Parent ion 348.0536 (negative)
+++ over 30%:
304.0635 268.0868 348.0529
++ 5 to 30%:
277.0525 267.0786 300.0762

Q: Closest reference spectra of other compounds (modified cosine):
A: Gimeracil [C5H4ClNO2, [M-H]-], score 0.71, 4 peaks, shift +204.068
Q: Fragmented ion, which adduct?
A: [M-H]-
Q: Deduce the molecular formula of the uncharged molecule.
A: C19H12ClN3O2
Q: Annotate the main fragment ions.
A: 304.0635 C18H11ClN3-; 268.0868 C18H10N3-; 267.0786 C18H9N3-
Q: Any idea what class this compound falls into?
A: Organoheterocyclic compounds > Diazanaphthalenes > Naphthyridines
Q: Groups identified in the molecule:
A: carboxylic acid, aniline nitrogen, benzene ring, pyridine, aryl chloride
Q: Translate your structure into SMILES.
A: O=C(O)c1ccc2c(c1)nc(Nc1cccc(Cl)c1)c1ccncc12
Q: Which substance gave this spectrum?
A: Silmitasertib
Q: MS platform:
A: Orbitrap ID-X
Q: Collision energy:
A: NCE 45%
